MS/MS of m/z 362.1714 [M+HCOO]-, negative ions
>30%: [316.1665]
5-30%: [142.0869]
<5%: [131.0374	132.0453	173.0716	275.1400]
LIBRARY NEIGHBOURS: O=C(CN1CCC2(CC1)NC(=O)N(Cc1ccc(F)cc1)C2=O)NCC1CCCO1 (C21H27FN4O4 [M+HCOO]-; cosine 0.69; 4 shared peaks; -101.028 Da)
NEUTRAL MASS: 317.1739
FORMULA: C17H23N3O3
FRAGMENTS: 316.1665 C17H22N3O3-; 142.0869 C7H12NO2-
NEUTRAL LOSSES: CH2O2 (formic acid from the adduct) to 316.1665
GROUPS: alcohol; urea; benzene ring
NAME: 3-(3-hydroxy-2,3-dimethylbutan-2-yl)-1-(3-methyl-5-phenyl-1,2-oxazol-4-yl)urea
SMILES: Cc1noc(-c2ccccc2)c1NC(=O)NC(C)(C)C(C)(C)O
INSTRUMENT: Orbitrap ID-X
COLLISION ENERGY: NCE 15
